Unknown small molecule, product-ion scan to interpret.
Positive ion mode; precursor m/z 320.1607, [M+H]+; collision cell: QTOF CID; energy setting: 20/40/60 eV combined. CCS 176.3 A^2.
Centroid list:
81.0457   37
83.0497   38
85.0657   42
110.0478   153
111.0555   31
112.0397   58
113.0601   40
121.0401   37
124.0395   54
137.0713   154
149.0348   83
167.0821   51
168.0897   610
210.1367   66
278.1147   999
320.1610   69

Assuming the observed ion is [M+H]+, M is 320.1607 - 1.0073 = 319.1534 Da.
Entry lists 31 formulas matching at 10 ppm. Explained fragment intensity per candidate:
C8H23ClFN7O3 -0.2 ppm, 76%
C16H21N3O4 +0.7 ppm, 97%
C9H21N9O2S -1.5 ppm, 91%
Final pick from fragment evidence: C16H21N3O4, at +0.7 ppm, RDBE 8.
Annotated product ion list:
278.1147 C13H16N3O4+, loss of propene (C3H6)
168.0897 C8H12N2O2+, loss of C8H10NO2
149.0348 C7H5N2O2+, loss of C9H17NO2
137.0713 C7H9N2O+, loss of C9H13NO3
110.0478 C5H6N2O+, loss of C11H16NO3
Confirmed: CC(C)Oc1ncccc1OCc1nnc(C2CCCOC2)o1 (C16H21N3O4).
